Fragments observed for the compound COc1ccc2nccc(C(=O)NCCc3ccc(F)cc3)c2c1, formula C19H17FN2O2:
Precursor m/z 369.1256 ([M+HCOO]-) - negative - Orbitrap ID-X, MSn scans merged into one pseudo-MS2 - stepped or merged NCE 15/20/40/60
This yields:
mz  Rel. Int.
41.9983  9
44.9977  27
109.0461  2
128.0506  72
130.0662  12
142.0299  4
143.0376  47
144.0453  2
158.0611  73
164.0518  2
201.0668  2
323.1199  100
